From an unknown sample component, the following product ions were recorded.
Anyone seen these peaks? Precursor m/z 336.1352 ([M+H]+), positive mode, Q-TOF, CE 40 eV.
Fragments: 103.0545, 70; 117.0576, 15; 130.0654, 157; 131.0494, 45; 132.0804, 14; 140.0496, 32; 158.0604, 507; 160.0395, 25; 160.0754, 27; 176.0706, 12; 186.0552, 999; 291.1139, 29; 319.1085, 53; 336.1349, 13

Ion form [M+H]+; neutral M computed as 336.1352 - 1.0073 = 335.1279.
Entry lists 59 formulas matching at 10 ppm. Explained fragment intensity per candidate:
C16H18FN3O4 -0.6 ppm, 98%
C19H17N3O3 +2.8 ppm, 98%
C9H15F2N9O3 +4.0 ppm, 99%
C13H18N7O2P +5.9 ppm, 98%
Candidate C19H17N3O3 preferred (+2.8 ppm, RDBE 13); candidates such as C9H15F2N9O3 achieve the same coverage only with more heteroatom kinds.
Fragment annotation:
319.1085 C19H15N2O3+, loss of ammonia (H3N)
186.0552 C11H8NO2+, loss of C8H10N2O
158.0604 C10H8NO+, loss of C9H10N2O2
140.0496 C10H6N+, loss of C9H12N2O3
130.0654 C9H8N+, loss of C10H10N2O3
103.0545 C8H7+, loss of C11H11N3O3
Record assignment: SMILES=C(N)(=O)c1cccc(NC(=O)c2ccc(-c3ccco3)nc2C)c1C; formula=C19H17N3O3
